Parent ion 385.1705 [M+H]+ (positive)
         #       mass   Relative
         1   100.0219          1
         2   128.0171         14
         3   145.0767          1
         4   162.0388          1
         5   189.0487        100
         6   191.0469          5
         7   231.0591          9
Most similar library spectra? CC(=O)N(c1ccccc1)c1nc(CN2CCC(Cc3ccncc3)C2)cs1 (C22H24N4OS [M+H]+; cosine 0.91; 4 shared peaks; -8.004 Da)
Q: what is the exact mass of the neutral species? 384.1620
Which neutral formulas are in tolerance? C20H24N4O2S (+3.2 ppm), C13H25FN4O8 (-6.3 ppm), C17H26Cl2N6 (+9.4 ppm); 99 CHNOPSFCl formulas within 10 ppm
Molecular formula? C20H24N4O2S
Substructures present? amide, tertiary amine, benzene ring, piperazine, thiazole
Structural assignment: n1c(CN2CCN(C(=O)C3CC3)CC2)csc1N(C(C)=O)c1ccccc1
MS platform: Bruker timsTOF Pro 2
CE: 40 eV
CCS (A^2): 193.2
